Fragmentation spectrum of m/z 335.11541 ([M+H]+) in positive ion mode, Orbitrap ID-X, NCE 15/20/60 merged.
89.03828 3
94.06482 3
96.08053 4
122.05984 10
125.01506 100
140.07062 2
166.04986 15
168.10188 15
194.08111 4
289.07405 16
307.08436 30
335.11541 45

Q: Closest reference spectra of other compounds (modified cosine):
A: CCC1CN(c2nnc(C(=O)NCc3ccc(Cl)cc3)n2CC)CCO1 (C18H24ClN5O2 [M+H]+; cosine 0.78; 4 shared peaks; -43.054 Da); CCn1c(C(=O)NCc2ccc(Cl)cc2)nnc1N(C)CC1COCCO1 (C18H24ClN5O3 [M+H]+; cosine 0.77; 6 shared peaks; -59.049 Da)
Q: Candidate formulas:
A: C17H19ClN2O3 (-0.9 ppm), C14H23Cl2F3O (+1.0 ppm), C9H21Cl2FN6O2 (-1.7 ppm), C11H14N10OS (+2.6 ppm), C10H16ClFN8O2 (+3.8 ppm); 36 CHNOPSFCl formulas within 5 ppm
Q: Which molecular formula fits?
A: C17H19ClN2O3
Q: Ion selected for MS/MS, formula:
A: C17H20ClN2O3+
Q: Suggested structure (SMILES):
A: CCOC(=O)c1[nH]c(C)c(C(=O)NCc2cccc(Cl)c2)c1C
